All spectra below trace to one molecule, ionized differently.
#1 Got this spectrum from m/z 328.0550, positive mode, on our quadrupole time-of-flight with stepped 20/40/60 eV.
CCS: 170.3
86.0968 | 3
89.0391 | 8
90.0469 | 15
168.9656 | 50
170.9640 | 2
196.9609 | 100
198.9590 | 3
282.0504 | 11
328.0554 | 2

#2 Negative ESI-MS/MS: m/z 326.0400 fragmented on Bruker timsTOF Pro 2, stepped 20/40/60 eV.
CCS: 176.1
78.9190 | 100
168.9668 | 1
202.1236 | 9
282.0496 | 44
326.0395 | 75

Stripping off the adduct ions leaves 327.0477 from 328.0550 as [M+H]+, 327.0473 from 326.0400 as [M-H]-.
{"formula": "C14H18BrNO3", "fragments": "from the [M+H]+ precursor, 282.0504 C13H17BrNO+; 196.9609 C8H6BrO+; 168.9656 C7H6Br+; 90.0469 C7H6+; 89.0391 C7H5+", "smiles": "Cc1cc(Br)cc(C(=O)NC(CC(C)C)C(=O)O)c1"}
